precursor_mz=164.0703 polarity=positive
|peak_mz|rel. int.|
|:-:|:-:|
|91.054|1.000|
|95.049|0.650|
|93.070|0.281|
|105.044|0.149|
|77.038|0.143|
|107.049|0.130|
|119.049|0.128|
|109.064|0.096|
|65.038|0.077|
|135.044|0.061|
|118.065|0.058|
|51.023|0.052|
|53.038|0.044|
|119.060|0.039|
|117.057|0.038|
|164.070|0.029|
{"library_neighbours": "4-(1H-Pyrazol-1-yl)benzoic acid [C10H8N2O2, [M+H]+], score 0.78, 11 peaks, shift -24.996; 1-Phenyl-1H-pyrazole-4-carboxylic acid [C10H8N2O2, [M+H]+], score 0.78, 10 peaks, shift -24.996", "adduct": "[M+H]+", "formula": "C9H9NO2", "fragments": "135.044 C8H7O2+; 119.049 C8H7O+; 109.064 C7H9O+; 107.049 C7H7O+; 95.049 C6H7O+; 93.070 C7H9+; 91.054 C7H7+; 77.038 C6H5+", "diagnostic_ions": "91.054 = benzyl/tropylium; 77.038 = phenyl", "smiles": "O=C(O)c1ccc2c(c1)CNC2", "name": "Isoindoline-5-carboxylic acid", "instrument": "Orbitrap ID-X", "collision_energy": "NCE 60%"}
